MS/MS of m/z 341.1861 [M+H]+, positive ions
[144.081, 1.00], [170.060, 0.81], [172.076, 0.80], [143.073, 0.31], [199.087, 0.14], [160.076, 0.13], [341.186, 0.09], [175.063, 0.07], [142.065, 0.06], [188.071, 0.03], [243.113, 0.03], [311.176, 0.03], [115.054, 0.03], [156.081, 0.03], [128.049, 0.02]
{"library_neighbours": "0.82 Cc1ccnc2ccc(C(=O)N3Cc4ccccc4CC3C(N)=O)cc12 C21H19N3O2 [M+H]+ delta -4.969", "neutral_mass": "340.1787", "candidate_formulas": "C20H24N2O3 (+0.4 ppm), C17H28ClF3O (+2.2 ppm), C14H30Cl2N4O (-2.5 ppm), C14H25N6O2P (+3.4 ppm), C13H21FN8O2 (+4.9 ppm); 22 CHNOPSFCl formulas within 5 ppm", "formula": "C20H24N2O3", "smiles": "Cc1ccc2cc(C(=O)N3CC(C)OC4(CCOCC4)C3)ccc2n1", "instrument": "Orbitrap ID-X", "collision_energy": "NCE 60%"}
